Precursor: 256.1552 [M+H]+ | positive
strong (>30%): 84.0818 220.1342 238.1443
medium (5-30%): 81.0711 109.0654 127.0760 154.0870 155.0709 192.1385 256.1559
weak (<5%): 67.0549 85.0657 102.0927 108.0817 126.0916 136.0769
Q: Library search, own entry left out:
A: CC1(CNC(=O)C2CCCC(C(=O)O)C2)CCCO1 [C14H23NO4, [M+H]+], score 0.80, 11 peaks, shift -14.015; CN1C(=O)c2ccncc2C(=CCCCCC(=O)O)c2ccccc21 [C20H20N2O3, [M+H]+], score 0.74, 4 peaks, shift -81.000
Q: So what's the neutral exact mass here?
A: 255.1471
Q: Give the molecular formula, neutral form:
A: C13H21NO4
Q: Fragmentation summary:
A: 238.1443 C13H20NO3+, 220.1342 C13H18NO2+, 155.0709 C8H11O3+, 154.0870 C8H12NO2+, 84.0818 C5H10N+
Q: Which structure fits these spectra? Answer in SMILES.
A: O=C(O)C1CCCC(C(=O)NCC2(CO)CC2)C1
Q: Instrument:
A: Bruker timsTOF Pro 2
Q: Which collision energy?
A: 20 eV
